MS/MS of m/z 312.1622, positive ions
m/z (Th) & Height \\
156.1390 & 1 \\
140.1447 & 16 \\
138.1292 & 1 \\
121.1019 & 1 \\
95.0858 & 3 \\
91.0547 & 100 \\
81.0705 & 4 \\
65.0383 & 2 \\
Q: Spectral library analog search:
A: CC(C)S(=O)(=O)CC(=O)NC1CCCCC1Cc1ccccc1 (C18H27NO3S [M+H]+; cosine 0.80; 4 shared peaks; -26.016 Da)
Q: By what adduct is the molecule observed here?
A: [M+H]+
Q: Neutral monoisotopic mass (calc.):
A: 311.1555
Q: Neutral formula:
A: C16H25NO3S
Q: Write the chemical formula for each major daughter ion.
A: 140.1447 C9H18N+; 91.0547 C7H7+; 81.0705 C6H9+
Q: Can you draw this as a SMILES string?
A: O=S(=O)(Cc1ccccc1)NCC1(CCO)CCCCC1
Q: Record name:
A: N-{[1-(2-hydroxyethyl)cyclohexyl]methyl}-1-phenylmethanesulfonamide
Q: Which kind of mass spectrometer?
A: Bruker timsTOF Pro 2
Q: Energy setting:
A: 40 eV
Q: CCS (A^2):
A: 168.0
